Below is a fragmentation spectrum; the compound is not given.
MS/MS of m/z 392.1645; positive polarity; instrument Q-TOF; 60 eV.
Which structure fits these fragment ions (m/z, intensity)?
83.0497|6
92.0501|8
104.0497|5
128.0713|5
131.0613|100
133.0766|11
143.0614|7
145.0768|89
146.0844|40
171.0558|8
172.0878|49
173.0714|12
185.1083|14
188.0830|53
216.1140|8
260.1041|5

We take [M+H]+, so the intact neutral weighs 392.1645 - 1.0073 = 391.1572 Da.
formula_candidates=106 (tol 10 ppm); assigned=C19H25N3O4S; error=+1.7 ppm; rdbe=9
Identify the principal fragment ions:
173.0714 C10H9N2O+, loss of C9H17NO3S
171.0558 C10H7N2O+, loss of C9H19NO3S
146.0844 C9H10N2+, loss of C10H16NO4S
145.0768 C9H9N2+, loss of C10H17NO4S
133.0766 C8H9N2+, loss of C11H17NO4S
131.0613 C8H7N2+, loss of C11H19NO4S
92.0501 C6H6N+, loss of C13H20N2O4S
Fragments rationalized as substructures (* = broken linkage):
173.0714 *Cc1nc2ccccc2n1CC(*)=O
171.0558 *Cc1nc2ccccc2n1CC(*)=O
146.0844 *Cc1nc2ccccc2n1C*
145.0768 *Cc1nc2ccccc2n1C*
This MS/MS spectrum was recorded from CSCc1nc2ccccc2n1CC(=O)N(CCC(=O)O)C1CCOCC1, which has the formula C19H25N3O4S.
